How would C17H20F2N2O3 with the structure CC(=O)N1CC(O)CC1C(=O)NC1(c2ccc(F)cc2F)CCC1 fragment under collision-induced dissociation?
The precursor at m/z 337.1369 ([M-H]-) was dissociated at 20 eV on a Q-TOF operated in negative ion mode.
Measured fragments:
- 30-100%: 163.057 / 317.131 / 337.138
- 5-30%: 153.067 / 190.031 / 248.110 / 275.120 / 289.100
